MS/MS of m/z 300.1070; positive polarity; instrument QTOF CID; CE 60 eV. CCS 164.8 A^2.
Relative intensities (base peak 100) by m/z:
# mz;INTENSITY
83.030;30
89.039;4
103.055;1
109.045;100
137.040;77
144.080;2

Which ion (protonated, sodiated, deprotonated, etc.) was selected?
[M+H]+
From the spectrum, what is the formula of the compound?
C14H18FNO3S
Please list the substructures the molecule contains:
amide; benzene ring; aryl fluoride
Compound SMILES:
Cc1ccc(C(=O)N2CCS(=O)(=O)C(C)(C)C2)c(F)c1
Exam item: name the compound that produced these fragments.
4-(2-fluoro-4-methylbenzoyl)-2,2-dimethyl-1lambda6-thiomorpholine-1,1-dione
